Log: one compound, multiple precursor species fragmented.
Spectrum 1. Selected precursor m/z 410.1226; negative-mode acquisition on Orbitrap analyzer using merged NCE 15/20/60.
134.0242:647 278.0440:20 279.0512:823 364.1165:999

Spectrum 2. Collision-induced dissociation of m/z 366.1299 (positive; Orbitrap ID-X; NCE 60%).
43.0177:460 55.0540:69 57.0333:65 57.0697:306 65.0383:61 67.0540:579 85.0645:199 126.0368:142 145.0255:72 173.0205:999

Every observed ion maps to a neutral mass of 365.1244 from 410.1226 as [M+HCOO]-, 365.1226 from 366.1299 as [M+H]+.
FORMULA: C19H18F3NO3
FRAGMENTS: from the [M+HCOO]- precursor, 364.1165 C19H17F3NO3-, 279.0512 C14H8F3NO2-, 134.0242 C7H4NO2-
SMILES: C1COC(COc2ccc(NC(=O)c3cccc(C(F)(F)F)c3)cc2)C1
